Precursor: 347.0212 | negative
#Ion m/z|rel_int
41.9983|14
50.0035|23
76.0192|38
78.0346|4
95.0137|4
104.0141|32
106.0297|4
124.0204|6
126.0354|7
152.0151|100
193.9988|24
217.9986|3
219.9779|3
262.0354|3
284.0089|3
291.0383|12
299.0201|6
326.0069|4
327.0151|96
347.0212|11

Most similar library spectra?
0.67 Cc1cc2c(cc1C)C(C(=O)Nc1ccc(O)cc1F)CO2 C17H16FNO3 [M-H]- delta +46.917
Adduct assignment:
[M-H]-
Write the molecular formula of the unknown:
C14H9ClF4N2O2
Any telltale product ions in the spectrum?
41.9983 = cyanate
Identify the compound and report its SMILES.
O=C(Nc1ccc(Cl)c(C(F)(F)F)c1)Nc1ccc(O)cc1F
MS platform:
Orbitrap ID-X, MSn scans merged into one pseudo-MS2
Collision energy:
merged NCE 15/20/40/60
